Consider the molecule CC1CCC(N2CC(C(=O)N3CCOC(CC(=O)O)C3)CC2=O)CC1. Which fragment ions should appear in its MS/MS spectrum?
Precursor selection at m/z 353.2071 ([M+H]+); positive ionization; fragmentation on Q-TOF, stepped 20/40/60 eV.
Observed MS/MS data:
STRONG [above 30% of base peak]:
126.1285 [C8H16N+] 228.0874 [C10H14NO5+] 257.1138 [C11H17N2O5+] 353.2083 [C18H29N2O5+]
MEDIUM [5-30%]:
128.0713 [C6H10NO2+] 197.0926 [C9H13N2O3+] 239.1033 [C11H15N2O4+]
